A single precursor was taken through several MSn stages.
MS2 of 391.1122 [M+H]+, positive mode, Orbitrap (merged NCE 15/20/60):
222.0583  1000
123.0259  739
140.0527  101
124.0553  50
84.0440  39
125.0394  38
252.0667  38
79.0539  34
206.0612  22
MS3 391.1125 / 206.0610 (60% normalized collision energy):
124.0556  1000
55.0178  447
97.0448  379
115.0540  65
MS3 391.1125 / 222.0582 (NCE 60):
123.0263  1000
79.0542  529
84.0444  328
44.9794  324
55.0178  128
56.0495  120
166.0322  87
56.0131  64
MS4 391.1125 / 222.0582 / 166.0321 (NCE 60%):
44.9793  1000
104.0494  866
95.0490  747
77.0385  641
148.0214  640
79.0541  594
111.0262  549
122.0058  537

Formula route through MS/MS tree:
C19H20FN2O4S+, minus C8H11NO2S gives C11H9FNO2+
C19H20FN2O4S+, minus C8H8FNO2 gives C11H12NO2S+, minus C3H4O gives C8H8NOS+
Question: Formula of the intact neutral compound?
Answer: C19H19FN2O4S
Question: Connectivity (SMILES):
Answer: O=C(CCC(=O)N1CCc2sccc2C1)NC(C(=O)O)c1ccccc1F
